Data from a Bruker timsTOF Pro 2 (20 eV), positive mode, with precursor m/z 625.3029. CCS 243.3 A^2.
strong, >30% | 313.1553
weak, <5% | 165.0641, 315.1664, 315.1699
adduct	[2M+H]+
formula	C18H20N2O3
fragments	313.1553 C18H21N2O3+
rdbe	10
smiles	Cc1cc(C(=O)NCC2CCOC2c2ccccc2)cc(O)n1
name	2-hydroxy-6-methyl-N-{[(2R,3S)-2-phenyloxolan-3-yl]methyl}pyridine-4-carboxamide
